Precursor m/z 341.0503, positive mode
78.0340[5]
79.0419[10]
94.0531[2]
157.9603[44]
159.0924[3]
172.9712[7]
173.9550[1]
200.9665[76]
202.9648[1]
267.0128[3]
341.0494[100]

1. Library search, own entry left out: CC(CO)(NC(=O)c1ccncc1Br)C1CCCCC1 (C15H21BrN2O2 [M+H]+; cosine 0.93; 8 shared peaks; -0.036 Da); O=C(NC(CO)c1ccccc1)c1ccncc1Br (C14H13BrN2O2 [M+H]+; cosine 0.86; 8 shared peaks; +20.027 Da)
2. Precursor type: [M+H]+
3. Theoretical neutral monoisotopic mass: 340.0423
4. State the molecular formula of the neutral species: C14H17BrN2O3
5. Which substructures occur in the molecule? ester, amide, methoxy, pyridine, aryl bromide
6. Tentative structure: COC(=O)CC1(NC(=O)c2ccncc2Br)CCCC1
7. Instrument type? Bruker timsTOF Pro 2
8. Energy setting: 20/40/60 eV combined
9. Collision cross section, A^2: 172.5
